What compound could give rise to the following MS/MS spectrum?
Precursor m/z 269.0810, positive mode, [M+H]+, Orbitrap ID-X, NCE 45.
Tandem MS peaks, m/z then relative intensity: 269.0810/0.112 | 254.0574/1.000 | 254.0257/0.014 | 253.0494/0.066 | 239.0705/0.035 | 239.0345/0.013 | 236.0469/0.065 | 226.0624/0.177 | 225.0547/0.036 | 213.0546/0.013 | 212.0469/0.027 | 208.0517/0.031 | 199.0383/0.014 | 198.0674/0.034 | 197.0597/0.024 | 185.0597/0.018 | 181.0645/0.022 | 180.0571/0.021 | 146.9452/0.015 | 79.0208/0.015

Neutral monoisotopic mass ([M+H]+): 269.0810 - 1.0073 = 268.0737 Da
Accurate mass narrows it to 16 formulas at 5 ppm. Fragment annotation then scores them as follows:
C7H14FN4O4P +0.2 ppm, 96%
C8H14ClFN4O3 -0.5 ppm, 90%
C16H12O4 +0.6 ppm, 96%
C8H13F5O4 +1.2 ppm, 75%
C14H14F2OS +1.4 ppm, 87%
Equal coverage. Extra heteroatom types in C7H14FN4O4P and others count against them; C16H12O4 stands (+0.6 ppm, RDBE 11).
Fragment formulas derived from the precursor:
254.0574 C15H10O4+, loss of a methyl radical (CH3)
253.0494 C15H9O4+, loss of CH4
239.0705 C15H11O3+, loss of formaldehyde (CH2O)
236.0469 C15H8O3+, loss of CH5O
226.0624 C14H10O3+, loss of C2H3O
225.0547 C14H9O3+, loss of C2H4O
198.0674 C13H10O2+, loss of C3H3O2
Structural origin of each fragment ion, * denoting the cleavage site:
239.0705 *c1c(C)c(O)cc2c1C(=O)c1ccccc1C2=O
236.0469 *c1c(C)c(O)cc2c1C(=O)c1ccccc1C2=O
NP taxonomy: Polyketides; Polycyclic aromatic polyketides; Anthraquinones and anthrones
List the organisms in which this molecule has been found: Morinda lucida, Morinda citrifolia, Gynochthodes officinalis, among others
Result: Rubiadin 1-methyl ether | C16H12O4 | COc1c(C)c(O)cc2c1C(=O)c1ccccc1C2=O
